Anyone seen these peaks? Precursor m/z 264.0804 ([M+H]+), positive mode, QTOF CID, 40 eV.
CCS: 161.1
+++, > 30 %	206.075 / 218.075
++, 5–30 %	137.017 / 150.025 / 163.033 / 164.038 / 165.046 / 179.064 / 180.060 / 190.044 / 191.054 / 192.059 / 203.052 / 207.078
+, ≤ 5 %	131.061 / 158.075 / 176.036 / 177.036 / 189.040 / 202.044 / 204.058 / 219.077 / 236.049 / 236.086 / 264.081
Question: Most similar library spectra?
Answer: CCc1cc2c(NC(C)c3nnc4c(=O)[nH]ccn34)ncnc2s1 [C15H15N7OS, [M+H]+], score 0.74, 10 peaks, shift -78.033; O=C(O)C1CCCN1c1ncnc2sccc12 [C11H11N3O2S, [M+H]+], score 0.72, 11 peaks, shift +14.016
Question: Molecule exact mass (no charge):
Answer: 263.0728
Question: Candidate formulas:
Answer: C12H13N3O2S (+1.0 ppm), C8H16ClF2NO4 (-1.8 ppm), C9H17ClF3NS (+3.4 ppm), C9H11F2N3O4 (+5.2 ppm); 28 CHNOPSFCl formulas within 10 ppm
Question: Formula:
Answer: C12H13N3O2S
Question: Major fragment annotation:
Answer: 218.075 C11H12N3S+; 206.075 C10H12N3S+; 192.059 C9H10N3S+
Question: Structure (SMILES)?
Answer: CCc1cc2c(NC3CCOC3=O)ncnc2s1
